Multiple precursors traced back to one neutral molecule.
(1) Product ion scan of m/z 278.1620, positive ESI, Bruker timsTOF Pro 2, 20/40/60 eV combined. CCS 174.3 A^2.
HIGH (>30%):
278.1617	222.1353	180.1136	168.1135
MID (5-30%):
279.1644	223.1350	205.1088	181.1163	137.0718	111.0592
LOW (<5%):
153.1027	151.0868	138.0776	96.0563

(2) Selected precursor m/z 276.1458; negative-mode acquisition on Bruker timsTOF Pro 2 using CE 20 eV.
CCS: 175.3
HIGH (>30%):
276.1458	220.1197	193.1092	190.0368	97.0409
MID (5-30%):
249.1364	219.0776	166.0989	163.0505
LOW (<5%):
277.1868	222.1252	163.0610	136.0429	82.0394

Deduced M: 277.1547 from 278.1620 as [M+H]+; 277.1531 from 276.1458 as [M-H]-.
{"formula": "C13H19N5O2", "fragments": "from the [M-H]- precursor, 220.1197 C10H14N5O-; 219.0776 C9H9N5O2-; 190.0368 C7H4N5O2-; 166.0989 C8H12N3O-; 97.0409 C4H5N2O-", "smiles": "CCc1nc(Cn2cc(NC(=O)C(C)(C)C)cn2)no1"}
